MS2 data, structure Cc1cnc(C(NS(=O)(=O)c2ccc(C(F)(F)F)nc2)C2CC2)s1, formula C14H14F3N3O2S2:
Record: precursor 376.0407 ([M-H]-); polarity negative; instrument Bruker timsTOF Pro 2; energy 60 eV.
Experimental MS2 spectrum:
64.019 [12]  81.975 [30]  82.985 [4]  98.007 [66]  99.003 [4]  99.016 [4]  146.023 [100]  160.036 [6]  184.042 [2]  193.989 [4]
